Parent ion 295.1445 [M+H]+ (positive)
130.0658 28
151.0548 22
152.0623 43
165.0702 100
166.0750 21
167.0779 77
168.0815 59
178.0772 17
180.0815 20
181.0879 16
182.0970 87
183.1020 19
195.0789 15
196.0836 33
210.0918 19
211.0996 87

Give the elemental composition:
C18H18N2O2
Q: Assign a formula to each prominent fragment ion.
211.0996 C14H13NO+, 182.0970 C13H12N+, 180.0815 C13H10N+, 168.0815 C12H10N+, 165.0702 C13H9+, 152.0623 C12H8+, 151.0548 C12H7+, 130.0658 C9H8N+
The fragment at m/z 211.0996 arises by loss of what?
C4H6NO
Annotated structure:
O=C1NCCC1Nc1cccc(-c2ccc3c(c2)CCO3)c1
Which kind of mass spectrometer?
Bruker timsTOF Pro 2
CE:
60 eV
CCS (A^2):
179.0
